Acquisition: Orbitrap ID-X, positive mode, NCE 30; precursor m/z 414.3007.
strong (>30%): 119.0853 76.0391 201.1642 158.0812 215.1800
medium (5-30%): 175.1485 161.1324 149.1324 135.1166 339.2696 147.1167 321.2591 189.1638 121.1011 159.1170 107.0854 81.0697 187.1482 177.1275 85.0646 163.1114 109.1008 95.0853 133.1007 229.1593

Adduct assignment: [M+H-2H2O]+. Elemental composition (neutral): C26H43NO5. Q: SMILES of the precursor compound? CC(CCC(=O)NCC(=O)O)C1CCC2C3C(O)CC4CC(O)CCC4(C)C3CCC12C.
